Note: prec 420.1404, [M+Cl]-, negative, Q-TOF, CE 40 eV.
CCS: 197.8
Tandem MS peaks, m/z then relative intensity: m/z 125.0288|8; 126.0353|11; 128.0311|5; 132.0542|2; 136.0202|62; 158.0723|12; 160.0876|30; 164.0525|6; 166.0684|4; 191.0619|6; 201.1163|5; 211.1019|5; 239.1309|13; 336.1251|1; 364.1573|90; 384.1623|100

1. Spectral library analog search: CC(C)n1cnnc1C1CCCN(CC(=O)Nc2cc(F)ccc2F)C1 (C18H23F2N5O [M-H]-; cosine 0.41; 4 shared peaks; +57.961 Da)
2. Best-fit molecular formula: C20H21F2N5O
3. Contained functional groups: amide, tertiary amine, benzene ring, pyridine, piperidine, aryl fluoride
4. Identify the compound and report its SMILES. CC(C(=O)Nc1cc(F)ccc1F)N1CCC(c2nnc3ccccn23)CC1
